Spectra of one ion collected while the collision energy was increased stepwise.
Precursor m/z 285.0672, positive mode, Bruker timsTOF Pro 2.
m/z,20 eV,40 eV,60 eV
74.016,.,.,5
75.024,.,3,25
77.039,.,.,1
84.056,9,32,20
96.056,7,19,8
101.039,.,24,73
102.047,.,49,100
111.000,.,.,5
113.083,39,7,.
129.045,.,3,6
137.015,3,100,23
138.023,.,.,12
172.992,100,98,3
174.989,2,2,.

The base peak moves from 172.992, C8H7Cl2+, at the lowest energy to 102.047, C8H6+, at the highest.
{"adduct": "[M+H]+", "fragments": "172.992 C8H7Cl2+, 138.023 C8H7Cl+, 137.015 C8H6Cl+, 113.083 C4H9N4+, 102.047 C8H6+, 101.039 C8H5+, 96.056 C4H6N3+, 84.056 C3H6N3+", "formula": "C12H14Cl2N4", "smiles": "CC(NCc1ncnn1C)c1ccc(Cl)cc1Cl"}
